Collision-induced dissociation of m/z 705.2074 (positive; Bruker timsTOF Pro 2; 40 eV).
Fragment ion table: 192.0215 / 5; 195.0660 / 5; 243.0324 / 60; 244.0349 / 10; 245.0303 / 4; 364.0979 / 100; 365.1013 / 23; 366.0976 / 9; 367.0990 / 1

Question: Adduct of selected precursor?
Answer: [2M+Na]+
Question: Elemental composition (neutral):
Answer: C19H19NO3S
Question: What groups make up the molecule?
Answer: methoxy; benzene ring
Question: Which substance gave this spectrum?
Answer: 4-{[(3-methoxyphenyl)methanesulfinyl]methyl}-5-methyl-2-phenyl-1,3-oxazole
Question: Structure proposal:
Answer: c1(OC)cccc(CS(=O)Cc2nc(-c3ccccc3)oc2C)c1
